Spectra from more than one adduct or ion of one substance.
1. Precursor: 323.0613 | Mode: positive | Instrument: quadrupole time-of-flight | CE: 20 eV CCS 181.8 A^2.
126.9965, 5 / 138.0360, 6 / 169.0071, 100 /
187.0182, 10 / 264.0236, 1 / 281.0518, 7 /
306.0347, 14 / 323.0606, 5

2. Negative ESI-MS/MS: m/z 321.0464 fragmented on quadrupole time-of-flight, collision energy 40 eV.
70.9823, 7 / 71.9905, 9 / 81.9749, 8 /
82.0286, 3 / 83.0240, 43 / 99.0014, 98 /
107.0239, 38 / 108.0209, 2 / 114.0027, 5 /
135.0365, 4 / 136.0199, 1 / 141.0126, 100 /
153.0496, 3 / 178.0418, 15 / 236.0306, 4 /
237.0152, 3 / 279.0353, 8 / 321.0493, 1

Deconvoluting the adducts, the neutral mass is 322.0540 from 323.0613 as [M+H]+, 322.0537 from 321.0464 as [M-H]-.
1. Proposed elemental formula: C13H11FN4O3S
2. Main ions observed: from the [M-H]- precursor, 279.0353 C11H8FN4O2S-; 236.0306 C10H7FN3OS-; 141.0126 C5H5N2OS-; 99.0014 C3H3N2S-; 81.9749 C3NS-
3. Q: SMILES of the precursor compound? CC(=O)Nc1nc(C(=O)Nc2ccc(F)c(C(N)=O)c2)cs1
